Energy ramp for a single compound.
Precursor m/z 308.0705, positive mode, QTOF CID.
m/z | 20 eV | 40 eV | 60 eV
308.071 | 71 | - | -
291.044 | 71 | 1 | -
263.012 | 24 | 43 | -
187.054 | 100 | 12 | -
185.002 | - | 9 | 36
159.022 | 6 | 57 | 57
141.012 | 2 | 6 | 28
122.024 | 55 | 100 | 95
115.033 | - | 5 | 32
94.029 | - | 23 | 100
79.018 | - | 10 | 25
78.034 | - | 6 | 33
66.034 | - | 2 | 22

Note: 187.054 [C7H11N2O2S+] is the top peak at low CE, replaced by 94.029 [C5H4NO+] once the energy is high.
Give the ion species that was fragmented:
[M+H]+
Which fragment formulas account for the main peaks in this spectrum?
291.044 C13H11N2O4S+, 263.012 C11H7N2O4S+, 187.054 C7H11N2O2S+, 185.002 C6H5N2O3S+, 159.022 C5H7N2O2S+, 141.012 C5H5N2OS+, 122.024 C6H4NO2+, 115.033 C4H7N2S+
What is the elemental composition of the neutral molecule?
C13H13N3O4S
SMILES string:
CCOC(=O)c1sc(NC(=O)c2ccc(=O)[nH]c2)nc1C
Annotated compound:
ethyl 4-methyl-2-(6-oxo-1,6-dihydropyridine-3-amido)-1,3-thiazole-5-carboxylate
